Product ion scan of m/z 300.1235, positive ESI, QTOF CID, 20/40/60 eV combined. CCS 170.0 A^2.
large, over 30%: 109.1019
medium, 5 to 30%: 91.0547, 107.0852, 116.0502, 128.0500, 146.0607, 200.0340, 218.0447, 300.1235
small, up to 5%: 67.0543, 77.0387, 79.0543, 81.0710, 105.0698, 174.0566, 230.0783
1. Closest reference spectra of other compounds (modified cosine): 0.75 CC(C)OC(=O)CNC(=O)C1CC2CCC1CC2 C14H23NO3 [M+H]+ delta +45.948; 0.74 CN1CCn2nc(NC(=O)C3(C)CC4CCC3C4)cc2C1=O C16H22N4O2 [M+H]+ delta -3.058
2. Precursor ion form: [M+H]+
3. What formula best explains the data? C17H17NO4
4. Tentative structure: N1(c2ccc(C(=O)O)cc2)C(=O)C2CC(C)=CC(C)C2C1=O
